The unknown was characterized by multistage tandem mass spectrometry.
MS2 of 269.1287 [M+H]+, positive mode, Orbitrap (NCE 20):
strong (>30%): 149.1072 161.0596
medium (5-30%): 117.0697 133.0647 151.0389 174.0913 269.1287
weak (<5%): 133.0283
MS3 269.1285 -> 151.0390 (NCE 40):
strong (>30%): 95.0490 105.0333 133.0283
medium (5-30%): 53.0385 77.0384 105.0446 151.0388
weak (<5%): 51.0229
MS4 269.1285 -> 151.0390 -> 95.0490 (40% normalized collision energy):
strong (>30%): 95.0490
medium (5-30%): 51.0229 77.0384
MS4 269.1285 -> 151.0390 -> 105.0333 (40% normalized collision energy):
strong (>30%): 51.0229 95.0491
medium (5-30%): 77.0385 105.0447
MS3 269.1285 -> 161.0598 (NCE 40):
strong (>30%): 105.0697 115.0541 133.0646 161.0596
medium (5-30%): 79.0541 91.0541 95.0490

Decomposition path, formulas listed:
C16H17N2O2+ -(C6H8N2)-> C10H9O2+
- what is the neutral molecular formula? C16H16N2O2
- Proposed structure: CN(C(=O)c1ccccc1OC1CC1)c1ccccn1
